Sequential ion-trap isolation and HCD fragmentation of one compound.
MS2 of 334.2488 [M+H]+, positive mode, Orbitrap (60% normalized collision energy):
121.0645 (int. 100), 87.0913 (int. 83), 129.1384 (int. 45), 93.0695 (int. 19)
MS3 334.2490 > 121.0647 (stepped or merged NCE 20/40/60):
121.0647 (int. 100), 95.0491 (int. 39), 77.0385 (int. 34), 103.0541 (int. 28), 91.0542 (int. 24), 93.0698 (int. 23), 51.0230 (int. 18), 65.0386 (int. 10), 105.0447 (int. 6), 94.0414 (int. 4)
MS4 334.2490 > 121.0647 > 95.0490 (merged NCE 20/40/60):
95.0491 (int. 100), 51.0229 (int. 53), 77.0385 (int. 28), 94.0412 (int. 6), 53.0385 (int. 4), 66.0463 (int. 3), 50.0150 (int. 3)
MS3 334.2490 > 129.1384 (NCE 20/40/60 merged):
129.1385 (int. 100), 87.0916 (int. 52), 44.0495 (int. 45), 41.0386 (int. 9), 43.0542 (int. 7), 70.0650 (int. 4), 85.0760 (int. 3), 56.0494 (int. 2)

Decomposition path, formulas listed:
C19H32N3O2+ -(C11H23N3O)-> C8H9O+ -(C2H2)-> C6H7O+
C19H32N3O2+ -(C12H15NO2)-> C7H17N2+
1. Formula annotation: C19H31N3O2
2. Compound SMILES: CC(C)N1CCN(C(=O)NC(C)c2ccc(OC(C)C)cc2)CC1
